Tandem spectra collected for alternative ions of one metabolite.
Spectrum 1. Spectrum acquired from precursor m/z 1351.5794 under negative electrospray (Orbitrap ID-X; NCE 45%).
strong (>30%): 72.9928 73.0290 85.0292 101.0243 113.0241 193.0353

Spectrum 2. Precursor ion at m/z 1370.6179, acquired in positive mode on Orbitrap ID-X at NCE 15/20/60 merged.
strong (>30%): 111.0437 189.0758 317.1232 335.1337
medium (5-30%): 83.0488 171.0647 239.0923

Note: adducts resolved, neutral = 1352.5867 from 1351.5794 as [M-H]-, 1352.5841 from 1370.6179 as [M+NH4]+.
Q: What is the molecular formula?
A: C62H96O32
Q: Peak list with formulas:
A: from the [M-H]- precursor, 193.0353 C6H9O7-, 113.0241 C5H5O3-, 85.0292 C4H5O2-, 73.0290 C3H5O2-, 72.9928 C2HO3-
Q: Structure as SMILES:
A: CC(=O)OC1C(C)OC(OC(=O)C23CCC4(C)C(=CCC5C6(C)CC(O)C(OC7OC(C(=O)O)C(O)C(O)C7O)C(C)(C(=O)O)C6CCC54C)C2CC(C)(C)CC3O)C(OC2OC(C)C(O)C(OC3OC(CO)C(O)C(O)C3O)C2O)C1OC1OC(CO)C(O)C(O)C1O
